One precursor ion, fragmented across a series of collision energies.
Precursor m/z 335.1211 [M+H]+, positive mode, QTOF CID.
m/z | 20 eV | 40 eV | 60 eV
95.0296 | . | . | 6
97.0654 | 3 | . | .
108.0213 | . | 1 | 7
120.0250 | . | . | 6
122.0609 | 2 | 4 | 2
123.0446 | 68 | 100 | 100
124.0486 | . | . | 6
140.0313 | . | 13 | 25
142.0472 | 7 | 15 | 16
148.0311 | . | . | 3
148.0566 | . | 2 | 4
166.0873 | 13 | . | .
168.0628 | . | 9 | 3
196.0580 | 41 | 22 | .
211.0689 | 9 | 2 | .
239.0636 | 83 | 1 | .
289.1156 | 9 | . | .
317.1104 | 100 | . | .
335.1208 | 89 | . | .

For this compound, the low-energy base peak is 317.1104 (C17H15F2N2O2+) and the high-energy base peak is 123.0446 (C7H7O2+).
Give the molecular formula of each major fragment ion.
317.1104 C17H15F2N2O2+, 239.0636 C11H9F2N2O2+, 196.0580 C10H8F2NO+, 142.0472 C7H6F2N+, 140.0313 C7H4F2N+, 123.0446 C7H7O2+
Formula:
C17H16F2N2O3
Write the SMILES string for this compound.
C1CN(c2c(F)cccc2F)C(=O)C1NC(=O)c1ccc(CC)o1
